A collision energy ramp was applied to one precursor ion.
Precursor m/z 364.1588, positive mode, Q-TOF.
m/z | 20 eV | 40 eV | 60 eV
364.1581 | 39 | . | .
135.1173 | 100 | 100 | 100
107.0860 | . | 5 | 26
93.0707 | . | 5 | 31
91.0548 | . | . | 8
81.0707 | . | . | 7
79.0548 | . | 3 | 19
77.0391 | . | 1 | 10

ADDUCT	[M+H]+
FRAGMENTS	135.1173 C10H15+; 107.0860 C8H11+; 93.0707 C7H9+; 79.0548 C6H7+; 77.0391 C6H5+
FORMULA	C19H25NO4S
NAME	N-(adamantan-1-yl)-2-(4-methanesulfonylphenoxy)acetamide
SMILES	CS(=O)(=O)c1ccc(OCC(=O)NC23CC4CC(CC(C4)C2)C3)cc1
